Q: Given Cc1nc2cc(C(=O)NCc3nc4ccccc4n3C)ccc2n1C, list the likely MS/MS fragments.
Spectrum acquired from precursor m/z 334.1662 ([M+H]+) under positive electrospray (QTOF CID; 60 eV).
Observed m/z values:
Strong (30-100%) | 130.0543, 145.0772
Medium (5-30%) | 77.0379, 104.0496, 173.0733
Weak (0-5%) | 173.0829
CCS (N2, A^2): 187.9
